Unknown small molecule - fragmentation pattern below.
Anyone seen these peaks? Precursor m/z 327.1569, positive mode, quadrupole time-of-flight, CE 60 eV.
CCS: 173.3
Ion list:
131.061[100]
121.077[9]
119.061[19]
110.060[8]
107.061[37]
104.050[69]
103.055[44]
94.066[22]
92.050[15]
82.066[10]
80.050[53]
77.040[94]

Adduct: [M+H]+
Formula: C16H18N6O2
Smiles: COC1CN(C(=O)Cn2cc3ccccc3n2)CC1c1c[nH]nn1
